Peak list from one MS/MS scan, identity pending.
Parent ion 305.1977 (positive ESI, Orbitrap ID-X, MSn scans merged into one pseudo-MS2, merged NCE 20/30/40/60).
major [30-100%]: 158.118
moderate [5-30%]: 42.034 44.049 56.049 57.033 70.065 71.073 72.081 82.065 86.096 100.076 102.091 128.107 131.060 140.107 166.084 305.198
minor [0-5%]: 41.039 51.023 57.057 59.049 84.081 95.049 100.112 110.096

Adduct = [M+H]+
Precursor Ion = C16H25N4O2+
Formula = C16H24N4O2
Smiles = CC1COCC(CO)(CNCc2cccc3[nH]ncc23)N1C
